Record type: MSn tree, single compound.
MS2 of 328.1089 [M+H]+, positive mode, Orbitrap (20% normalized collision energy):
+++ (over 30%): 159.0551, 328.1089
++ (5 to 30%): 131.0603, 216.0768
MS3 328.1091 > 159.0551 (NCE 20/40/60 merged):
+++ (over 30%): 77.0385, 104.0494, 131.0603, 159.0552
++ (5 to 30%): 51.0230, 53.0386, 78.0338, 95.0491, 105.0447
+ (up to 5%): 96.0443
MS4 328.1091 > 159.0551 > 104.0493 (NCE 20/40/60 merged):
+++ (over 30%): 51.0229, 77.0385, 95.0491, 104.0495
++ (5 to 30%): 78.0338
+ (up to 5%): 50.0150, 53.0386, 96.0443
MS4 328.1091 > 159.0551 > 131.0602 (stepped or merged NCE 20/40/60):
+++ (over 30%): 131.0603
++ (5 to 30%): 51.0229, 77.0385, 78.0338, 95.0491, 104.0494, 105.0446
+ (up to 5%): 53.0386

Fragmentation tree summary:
C17H15FN3O3+ -(C8H8FNO2)-> C9H7N2O+ -(C2HNO)-> C7H6N+
C17H15FN3O3+ -(C8H8FNO2)-> C9H7N2O+ -(CO)-> C8H7N2+
1. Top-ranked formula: C17H14FN3O3
2. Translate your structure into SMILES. O=C(COc1ccc(F)cc1)NCc1nccnc1-c1ccco1
3. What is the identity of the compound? 2-(4-fluorophenoxy)-N-{[3-(furan-2-yl)pyrazin-2-yl]methyl}acetamide
